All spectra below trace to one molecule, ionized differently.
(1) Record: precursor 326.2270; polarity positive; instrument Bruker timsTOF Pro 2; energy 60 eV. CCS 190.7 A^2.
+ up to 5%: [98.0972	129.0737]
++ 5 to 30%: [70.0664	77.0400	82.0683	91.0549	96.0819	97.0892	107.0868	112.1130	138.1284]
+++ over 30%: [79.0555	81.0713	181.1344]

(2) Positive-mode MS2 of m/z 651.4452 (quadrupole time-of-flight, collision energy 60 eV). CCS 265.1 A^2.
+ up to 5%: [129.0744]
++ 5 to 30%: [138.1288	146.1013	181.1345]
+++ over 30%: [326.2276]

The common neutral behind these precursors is 325.2197 from 326.2270 as [M+H]+; 325.2190 from 651.4452 as [2M+H]+.
formula	C17H31N3OS
fragments	from the [M+H]+ precursor, 181.1344 C10H17N2O+; 138.1284 C9H16N+; 81.0713 C6H9+; 79.0555 C6H7+; 77.0400 C6H5+
smiles	O=C(NC1CC2CCCC(C1)N2C)NC1CCCCC1SC
